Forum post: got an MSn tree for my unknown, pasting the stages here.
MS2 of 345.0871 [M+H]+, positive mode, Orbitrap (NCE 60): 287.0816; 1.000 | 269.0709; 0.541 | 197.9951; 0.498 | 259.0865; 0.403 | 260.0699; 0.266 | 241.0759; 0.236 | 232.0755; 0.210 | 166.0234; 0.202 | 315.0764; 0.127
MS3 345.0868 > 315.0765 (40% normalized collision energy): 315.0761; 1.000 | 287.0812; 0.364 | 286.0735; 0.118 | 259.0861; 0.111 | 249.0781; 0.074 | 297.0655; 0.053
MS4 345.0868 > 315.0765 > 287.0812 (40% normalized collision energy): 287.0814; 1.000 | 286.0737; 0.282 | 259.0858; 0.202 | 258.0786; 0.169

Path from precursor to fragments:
C20H13N2O4+ -(CH2O)-> C19H11N2O3+ -(CO)-> C18H11N2O2+
- Chemical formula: C20H12N2O4
- What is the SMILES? N#Cc1c(-c2ccc3c(c2)OCO3)c2c([nH]c1=O)-c1ccccc1OC2
